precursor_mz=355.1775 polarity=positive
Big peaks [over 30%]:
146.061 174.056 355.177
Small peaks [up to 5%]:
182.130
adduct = [M+H]+
formula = C19H22N4O3
precursor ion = C19H23N4O3+
fragments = 182.130 C9H16N3O+, 174.056 C10H8NO2+, 146.061 C9H8NO+
smiles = Cn1cc(OC2CCCC2NC(=O)CN2Cc3ccccc3C2=O)cn1
instrument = Bruker timsTOF Pro 2
collision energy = 20 eV
